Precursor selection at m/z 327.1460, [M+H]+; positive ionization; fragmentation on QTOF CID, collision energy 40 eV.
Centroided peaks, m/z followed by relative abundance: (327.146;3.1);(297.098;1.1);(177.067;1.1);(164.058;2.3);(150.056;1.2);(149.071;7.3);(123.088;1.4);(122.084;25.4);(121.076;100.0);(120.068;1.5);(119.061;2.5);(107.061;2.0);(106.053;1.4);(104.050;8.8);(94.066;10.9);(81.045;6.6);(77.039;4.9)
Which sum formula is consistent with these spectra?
C17H18N4O3
SMILES:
COc1ccc(-c2noc(C3CCn4cncc4C3)n2)c(OC)c1
Give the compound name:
3-(2,4-dimethoxyphenyl)-5-{5H,6H,7H,8H-imidazo[1,5-a]pyridin-7-yl}-1,2,4-oxadiazole
